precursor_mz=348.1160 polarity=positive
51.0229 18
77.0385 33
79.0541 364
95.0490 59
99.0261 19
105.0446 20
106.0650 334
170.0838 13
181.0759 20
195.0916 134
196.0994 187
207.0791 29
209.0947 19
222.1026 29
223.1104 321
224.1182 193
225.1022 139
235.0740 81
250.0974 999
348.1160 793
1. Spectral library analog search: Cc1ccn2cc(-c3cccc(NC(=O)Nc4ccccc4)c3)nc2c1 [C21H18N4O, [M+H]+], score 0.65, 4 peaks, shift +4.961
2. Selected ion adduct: [M+H]+
3. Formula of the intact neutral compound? C20H17N3OS
4. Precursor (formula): C20H18N3OS+
5. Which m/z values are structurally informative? 77.0385 = phenyl
6. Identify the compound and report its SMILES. Cc1ccc2nc(-c3ccc(NC(=O)Cc4cccs4)cc3)[nH]c2c1
7. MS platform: Orbitrap ID-X, MSn scans merged into one pseudo-MS2
8. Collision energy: stepped or merged NCE 20/40/45/60
